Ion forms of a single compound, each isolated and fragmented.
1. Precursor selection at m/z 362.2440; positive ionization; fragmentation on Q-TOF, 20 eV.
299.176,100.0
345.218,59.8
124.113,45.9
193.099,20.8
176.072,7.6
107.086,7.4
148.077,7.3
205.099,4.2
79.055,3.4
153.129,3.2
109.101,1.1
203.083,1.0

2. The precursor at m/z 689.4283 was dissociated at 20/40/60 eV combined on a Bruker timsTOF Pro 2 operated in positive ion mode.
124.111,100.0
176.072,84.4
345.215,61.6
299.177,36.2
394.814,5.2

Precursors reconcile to 344.2102 from 362.2440 as [M+NH4]+, 344.2105 from 689.4283 as [2M+H]+.
{"formula": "C20H28N2O3", "fragments": "from the [M+NH4]+ precursor, 345.218 C20H29N2O3+; 299.176 C18H23N2O2+; 176.072 C10H10NO2+; 124.113 C8H14N+; 107.086 C8H11+", "smiles": "CCOC1CC(NC(=O)Cc2ccc(NC(C)=O)cc2)C12CCCC2"}
